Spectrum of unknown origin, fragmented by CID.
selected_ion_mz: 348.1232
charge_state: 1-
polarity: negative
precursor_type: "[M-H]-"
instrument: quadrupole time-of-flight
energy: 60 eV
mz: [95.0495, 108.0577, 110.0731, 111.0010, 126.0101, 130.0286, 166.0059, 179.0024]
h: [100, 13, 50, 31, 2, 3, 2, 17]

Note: [M-H]- assumed; M = 348.1232 + 1.0073 = 349.1305 Da.
Of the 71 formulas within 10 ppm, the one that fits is C16H20ClN5O2 (-0.2 ppm, RDBE 9).
Peak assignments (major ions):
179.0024 C8H4ClN2O-, loss of C8H15N3O
111.0010 C6H4Cl-, loss of C10H15N5O2
110.0731 C5H8N3-, loss of C11H11ClN2O2
Suggested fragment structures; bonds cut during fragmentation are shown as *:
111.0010 *c1ccc(Cl)cc1*
110.0731 *Nc1cc(C)nn1C
Structure: CCNC(=O)c1cc(Cl)ccc1NCC(=O)Nc1cc(C)nn1C (C16H20ClN5O2).
